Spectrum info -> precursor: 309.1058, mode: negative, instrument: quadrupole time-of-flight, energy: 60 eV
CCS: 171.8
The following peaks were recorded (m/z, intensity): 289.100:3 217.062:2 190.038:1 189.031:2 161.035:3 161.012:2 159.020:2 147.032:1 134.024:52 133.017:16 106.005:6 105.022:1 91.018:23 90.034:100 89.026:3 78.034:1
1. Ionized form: [M-H]-
2. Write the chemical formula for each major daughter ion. 134.024 C7H4NO2-, 133.017 C7H3NO2-, 90.034 C6H4N-
3. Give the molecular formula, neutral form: C15H16F2N2O3
4. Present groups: amide; benzene ring
5. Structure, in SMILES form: O=C(NCC1CCC(F)(F)CC1)c1cccc2oc(=O)[nH]c12
6. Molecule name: N-[(4,4-difluorocyclohexyl)methyl]-2-oxo-2,3-dihydro-1,3-benzoxazole-4-carboxamide
